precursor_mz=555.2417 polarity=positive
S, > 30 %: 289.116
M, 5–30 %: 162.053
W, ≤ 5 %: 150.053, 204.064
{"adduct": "[2M+Na]+", "formula": "C13H18N2O4", "fragments": "289.116 C13H18N2NaO4+; 162.053 C7H9NNaO2+", "name": "2-[4-(1,5-dimethyl-1H-pyrrole-2-carbonyl)morpholin-3-yl]acetic acid", "smiles": "c1cc(C(=O)N2CCOCC2CC(=O)O)n(C)c1C", "instrument": "Bruker timsTOF Pro 2", "collision_energy": "40 eV", "ccs": "222.3"}
